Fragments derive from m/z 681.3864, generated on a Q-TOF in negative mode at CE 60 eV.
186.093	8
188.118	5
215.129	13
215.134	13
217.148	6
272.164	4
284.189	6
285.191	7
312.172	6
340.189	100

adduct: [2M-H]-
neutral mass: 341.1964
formula: C17H23N7O
fragments: 340.189 C17H22N7O-; 217.148 C12H17N4-; 215.129 C12H15N4-; 188.118 C11H14N3-
smiles: n1nn(C)c(C)c1C(=O)N1CC(c2nc(C3CC3)n[nH]2)C(C2CC2)C1
